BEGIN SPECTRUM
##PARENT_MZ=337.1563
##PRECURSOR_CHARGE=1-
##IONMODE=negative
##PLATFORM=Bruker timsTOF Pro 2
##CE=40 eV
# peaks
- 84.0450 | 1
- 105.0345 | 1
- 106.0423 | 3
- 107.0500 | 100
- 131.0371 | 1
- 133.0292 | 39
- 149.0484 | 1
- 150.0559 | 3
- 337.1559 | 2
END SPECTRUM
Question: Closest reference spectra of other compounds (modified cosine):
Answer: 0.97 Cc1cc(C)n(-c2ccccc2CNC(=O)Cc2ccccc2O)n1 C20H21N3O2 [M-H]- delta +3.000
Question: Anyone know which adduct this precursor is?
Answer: [M-H]-
Question: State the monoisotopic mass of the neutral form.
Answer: 338.1630
Question: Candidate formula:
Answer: C20H22N2O3
Question: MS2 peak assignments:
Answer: 133.0292 C8H5O2-, 107.0500 C7H7O-, 106.0423 C7H6O-
Question: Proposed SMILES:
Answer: Oc1ccccc1CC(=O)NCc1ccccc1CN1CCCC1=O
